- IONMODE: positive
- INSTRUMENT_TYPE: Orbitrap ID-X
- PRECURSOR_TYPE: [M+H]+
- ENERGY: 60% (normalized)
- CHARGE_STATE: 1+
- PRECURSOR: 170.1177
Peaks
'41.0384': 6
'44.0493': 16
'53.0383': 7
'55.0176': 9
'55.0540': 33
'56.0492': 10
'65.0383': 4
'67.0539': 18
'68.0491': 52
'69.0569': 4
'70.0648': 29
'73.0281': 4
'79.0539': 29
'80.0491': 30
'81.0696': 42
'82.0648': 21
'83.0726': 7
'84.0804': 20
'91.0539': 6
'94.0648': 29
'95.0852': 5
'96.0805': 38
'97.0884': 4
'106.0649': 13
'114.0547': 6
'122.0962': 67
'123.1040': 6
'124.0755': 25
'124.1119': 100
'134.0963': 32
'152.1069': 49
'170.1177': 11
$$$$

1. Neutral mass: 169.1103
2. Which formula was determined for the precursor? C9H16NO2+
3. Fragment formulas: 124.1119 C8H14N+; 122.0962 C8H12N+; 68.0491 C4H6N+
4. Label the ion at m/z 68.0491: C4H6N+
5. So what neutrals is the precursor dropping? CH2O2 (formic acid (or H2O + CO)) to 124.1119
6. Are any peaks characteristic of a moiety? 70.0648 = pyrrolinium (proline/pyrrolidine immonium)
7. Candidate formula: C9H15NO2
8. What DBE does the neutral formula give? 3
9. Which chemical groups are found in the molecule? carboxylic acid; tertiary amine; piperidine; pyrrolidine
10. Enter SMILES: O=C(O)C1CC2CCCCN2C1
11. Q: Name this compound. octahydroindolizine-2-carboxylic acid
